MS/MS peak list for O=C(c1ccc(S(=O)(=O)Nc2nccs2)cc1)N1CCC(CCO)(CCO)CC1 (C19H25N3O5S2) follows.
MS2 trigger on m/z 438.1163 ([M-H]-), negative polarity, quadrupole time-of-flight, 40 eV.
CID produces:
# ABUNDANT [> 30 %]
340.1237 292.1568
# LESS ABUNDANT [5–30 %]
120.0458 258.1507 438.1171 240.1403
# LOW ABUNDANCE [≤ 5 %]
97.9952 228.1369
